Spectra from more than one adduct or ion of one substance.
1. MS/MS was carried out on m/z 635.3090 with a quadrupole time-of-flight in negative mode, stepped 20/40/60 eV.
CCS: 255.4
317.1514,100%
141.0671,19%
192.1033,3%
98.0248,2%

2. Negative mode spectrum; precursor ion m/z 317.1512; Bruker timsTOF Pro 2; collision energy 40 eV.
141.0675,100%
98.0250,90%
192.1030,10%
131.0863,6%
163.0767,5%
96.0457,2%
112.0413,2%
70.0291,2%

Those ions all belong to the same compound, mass 318.1581 from 635.3090 as [2M-H]-, 318.1585 from 317.1512 as [M-H]-.
Which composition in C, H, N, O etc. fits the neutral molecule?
C17H22N2O4
Top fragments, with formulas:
from the [M-H]- precursor, 192.1030 C11H14NO2-, 163.0767 C10H11O2-, 141.0675 C6H9N2O2-, 131.0863 C10H11-, 98.0250 C4H4NO2-
Which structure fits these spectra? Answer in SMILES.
Cc1cccc(CC(CNC(=O)C2CC(=O)N(C)C2)C(=O)O)c1
Identify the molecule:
3-[(1-methyl-5-oxopyrrolidin-3-yl)formamido]-2-[(3-methylphenyl)methyl]propanoic acid
